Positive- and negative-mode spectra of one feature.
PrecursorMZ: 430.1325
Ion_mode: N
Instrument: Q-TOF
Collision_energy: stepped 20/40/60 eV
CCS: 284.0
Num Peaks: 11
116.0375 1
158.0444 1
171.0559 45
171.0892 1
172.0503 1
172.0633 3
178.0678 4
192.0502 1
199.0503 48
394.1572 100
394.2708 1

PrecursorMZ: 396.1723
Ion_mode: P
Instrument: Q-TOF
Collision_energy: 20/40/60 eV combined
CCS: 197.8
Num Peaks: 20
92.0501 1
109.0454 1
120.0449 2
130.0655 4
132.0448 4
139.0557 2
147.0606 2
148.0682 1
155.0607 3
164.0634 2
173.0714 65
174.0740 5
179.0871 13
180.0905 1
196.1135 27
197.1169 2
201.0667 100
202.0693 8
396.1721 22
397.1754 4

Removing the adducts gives 395.1631 from 430.1325 as [M+Cl]-; 395.1650 from 396.1723 as [M+H]+.
Molecular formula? C22H22FN3O3
Fragment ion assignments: from the [M+H]+ precursor, 196.1135 C11H15FNO+, 179.0871 C11H12FO+, 173.0714 C10H9N2O+, 132.0448 C8H6NO+
In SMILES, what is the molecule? COc1ccc(C2CCCN2C(=O)CCc2nc3ccccc3c(=O)[nH]2)cc1F
